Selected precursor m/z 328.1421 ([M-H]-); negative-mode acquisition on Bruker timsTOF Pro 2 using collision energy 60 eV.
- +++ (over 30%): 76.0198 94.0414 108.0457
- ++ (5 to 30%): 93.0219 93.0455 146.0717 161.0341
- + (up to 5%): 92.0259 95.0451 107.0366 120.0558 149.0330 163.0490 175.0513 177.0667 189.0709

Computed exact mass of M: 329.1488. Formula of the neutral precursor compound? C16H19N5O3. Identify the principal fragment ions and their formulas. 161.0341 C8H5N2O2-, 108.0457 C6H6NO-, 94.0414 C4H4N3-, 93.0455 C5H5N2-, 76.0198 C5H2N-. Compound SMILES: COc1ccc(C(=O)NC2CCOCC2Nc2ccncn2)cn1.
